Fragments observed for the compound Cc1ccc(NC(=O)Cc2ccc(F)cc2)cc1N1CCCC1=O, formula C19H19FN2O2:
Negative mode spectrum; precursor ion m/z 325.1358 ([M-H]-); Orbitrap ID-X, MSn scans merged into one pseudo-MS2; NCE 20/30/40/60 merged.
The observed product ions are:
Intense, >30%: 109.0452 325.1356. Moderate, 5-30%: 135.0251 187.0875. Faint, <5%: 41.9983 189.1024 215.0821.
